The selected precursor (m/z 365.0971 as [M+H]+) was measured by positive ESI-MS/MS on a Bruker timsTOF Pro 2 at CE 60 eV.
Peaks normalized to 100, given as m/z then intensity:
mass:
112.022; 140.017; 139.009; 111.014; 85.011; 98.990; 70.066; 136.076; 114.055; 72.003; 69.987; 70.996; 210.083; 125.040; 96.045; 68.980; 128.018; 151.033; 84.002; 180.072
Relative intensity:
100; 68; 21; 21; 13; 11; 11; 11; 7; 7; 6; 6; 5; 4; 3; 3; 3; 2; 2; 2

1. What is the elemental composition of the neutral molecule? C17H17FN2O4S
2. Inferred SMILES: Cc1nc(COc2ccc(F)cc2)sc1C(=O)N1CCCC1C(=O)O
